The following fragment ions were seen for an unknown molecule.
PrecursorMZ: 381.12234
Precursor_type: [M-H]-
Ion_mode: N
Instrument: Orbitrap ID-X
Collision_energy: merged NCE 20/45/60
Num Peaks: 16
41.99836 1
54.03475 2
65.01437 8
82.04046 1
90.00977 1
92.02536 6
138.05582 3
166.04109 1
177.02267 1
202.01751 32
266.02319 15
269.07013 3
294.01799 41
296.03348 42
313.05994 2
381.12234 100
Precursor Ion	C19H18ClN6O-
Fragments	296.03348 C14H7ClN5O-, 294.01799 C14H5ClN5O-, 266.02319 C13H5ClN5-, 92.02536 C4H2N3-
Formula	C19H19ClN6O
Rdbe	13
Class	Isoquinolines and derivatives
Smiles	CC(CN(C)C)Oc1nc(Nc2cc3cccc(Cl)c3cn2)cnc1C#N
